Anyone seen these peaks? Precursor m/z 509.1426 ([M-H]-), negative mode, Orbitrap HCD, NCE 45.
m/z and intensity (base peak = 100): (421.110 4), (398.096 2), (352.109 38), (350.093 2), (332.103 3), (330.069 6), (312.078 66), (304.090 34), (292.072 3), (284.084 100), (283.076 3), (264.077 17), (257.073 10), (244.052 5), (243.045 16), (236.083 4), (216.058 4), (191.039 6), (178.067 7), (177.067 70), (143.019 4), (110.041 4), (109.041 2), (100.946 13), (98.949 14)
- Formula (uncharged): C26H21F3N4O4
- In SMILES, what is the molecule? O=C(Nc1cc(Oc2cc(F)c(NC(=O)C3(C(=O)Nc4ccc(F)cc4)CC3)cc2F)ccn1)C1CC1
- Identified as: Altiratinib
